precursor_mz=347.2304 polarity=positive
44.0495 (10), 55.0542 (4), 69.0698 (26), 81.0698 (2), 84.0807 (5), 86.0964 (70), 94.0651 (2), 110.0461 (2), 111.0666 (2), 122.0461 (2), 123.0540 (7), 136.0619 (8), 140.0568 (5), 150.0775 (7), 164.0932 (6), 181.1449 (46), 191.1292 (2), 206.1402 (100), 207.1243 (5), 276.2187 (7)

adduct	[M+H]+
candidate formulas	C16H26N8O (+0.5 ppm), C20H33ClF2 (-2.2 ppm), C15H31ClN6O (-4.8 ppm); 11 CHNOPSFCl formulas within 5 ppm
formula	C16H26N8O
fragments	181.1449 C9H17N4+, 150.0775 C6H8N5+, 136.0619 C5H6N5+, 86.0964 C5H12N+, 69.0698 C5H9+
smiles	CCC(C)C(C(=O)Nc1n[nH]c(CCC2CCCC2)n1)n1cnnn1
instrument	Orbitrap ID-X
collision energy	60% (normalized)
